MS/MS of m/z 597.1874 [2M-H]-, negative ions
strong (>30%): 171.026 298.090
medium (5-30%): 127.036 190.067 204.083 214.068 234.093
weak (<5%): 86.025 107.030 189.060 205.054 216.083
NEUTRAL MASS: 299.0969
FORMULA: C14H15F2NO4
FRAGMENTS: 298.090 C14H14F2NO4-, 234.093 C13H13FNO2-, 214.068 C10H10F2NO2-, 204.083 C12H11FNO-, 190.067 C11H9FNO-
SMILES: Cc1cc(F)c(C(=O)N2CCOC(CC(=O)O)C2)cc1F
INSTRUMENT: Bruker timsTOF Pro 2
COLLISION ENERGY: 40 eV
CCS: 224.1
